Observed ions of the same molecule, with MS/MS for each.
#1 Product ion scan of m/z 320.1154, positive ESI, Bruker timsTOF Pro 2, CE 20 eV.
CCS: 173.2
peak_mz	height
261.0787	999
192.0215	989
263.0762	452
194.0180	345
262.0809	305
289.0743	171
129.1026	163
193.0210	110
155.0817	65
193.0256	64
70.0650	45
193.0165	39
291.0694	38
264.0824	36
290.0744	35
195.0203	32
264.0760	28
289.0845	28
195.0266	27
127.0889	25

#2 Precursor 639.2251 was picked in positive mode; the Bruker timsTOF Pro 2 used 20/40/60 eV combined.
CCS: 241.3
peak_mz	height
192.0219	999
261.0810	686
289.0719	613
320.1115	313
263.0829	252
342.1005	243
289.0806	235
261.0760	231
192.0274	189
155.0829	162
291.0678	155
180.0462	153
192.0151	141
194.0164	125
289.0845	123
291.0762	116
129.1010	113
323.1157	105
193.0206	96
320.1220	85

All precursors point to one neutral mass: 319.1081 from 320.1154 as [M+H]+; 319.1089 from 639.2251 as [2M+H]+.
Composition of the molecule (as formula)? C16H18ClN3O2. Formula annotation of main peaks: from the [M+H]+ precursor, 289.0743 C15H14ClN2O2+, 261.0787 C14H14ClN2O+, 192.0215 C10H7ClNO+, 155.0817 C7H11N2O2+, 129.1026 C6H13N2O+. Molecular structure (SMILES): CNC(=O)C1CCCN1C(=O)c1[nH]c2ccc(C)cc2c1Cl.
